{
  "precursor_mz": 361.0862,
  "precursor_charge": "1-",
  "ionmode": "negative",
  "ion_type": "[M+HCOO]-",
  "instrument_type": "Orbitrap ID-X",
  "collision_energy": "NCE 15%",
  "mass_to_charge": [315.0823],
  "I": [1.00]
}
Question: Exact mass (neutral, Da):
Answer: 316.0882
Question: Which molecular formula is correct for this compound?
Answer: C16H16N2O3S
Question: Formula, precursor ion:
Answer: C17H17N2O5S-
Question: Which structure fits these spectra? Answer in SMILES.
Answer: CC(=O)Nc1cccc(NC(=O)c2cc3c(s2)CCOC3)c1
